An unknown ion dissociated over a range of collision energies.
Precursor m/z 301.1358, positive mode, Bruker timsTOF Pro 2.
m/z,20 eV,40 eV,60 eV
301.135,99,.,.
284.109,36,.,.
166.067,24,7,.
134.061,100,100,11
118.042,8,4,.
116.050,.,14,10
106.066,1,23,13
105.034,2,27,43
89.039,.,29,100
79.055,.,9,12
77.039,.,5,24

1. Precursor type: [M+H]+
2. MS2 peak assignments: 284.109 C17H15FNO2+; 166.067 C9H9FNO+; 134.061 C8H8NO+; 106.066 C7H8N+
3. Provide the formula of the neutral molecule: C17H17FN2O2
4. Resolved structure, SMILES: CC1CN(C(=O)c2ccc(CN)cc2)c2ccc(F)cc2O1
